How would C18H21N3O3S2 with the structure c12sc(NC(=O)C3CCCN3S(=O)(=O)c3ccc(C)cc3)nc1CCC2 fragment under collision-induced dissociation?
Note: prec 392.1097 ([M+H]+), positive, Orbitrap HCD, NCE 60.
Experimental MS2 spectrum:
```
MZ=224.074; ab=163
MZ=155.016; ab=999
MZ=141.048; ab=93
MZ=119.060; ab=952
MZ=109.065; ab=631
MZ=91.054; ab=436
MZ=70.065; ab=49
MZ=65.038; ab=44
```
